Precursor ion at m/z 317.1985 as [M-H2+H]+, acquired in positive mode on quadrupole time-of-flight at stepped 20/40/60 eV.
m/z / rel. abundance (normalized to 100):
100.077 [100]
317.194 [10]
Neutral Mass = 318.2056
Candidate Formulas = C16H31ClN2O2 (-1.7 ppm), C17H26N4O2 (+4.1 ppm), C12H27ClN8 (+6.8 ppm), C12H26F4N4O (+8.2 ppm), C22H26N2 (-8.6 ppm); 14 CHNOPSFCl formulas within 10 ppm
Formula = C17H26N4O2
Fragments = 100.077 C5H10NO+
Groups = amide; urea; pyridine
Smiles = Cc1ccc(CCNC(=O)NCCNC(=O)C2CCCC2)cn1
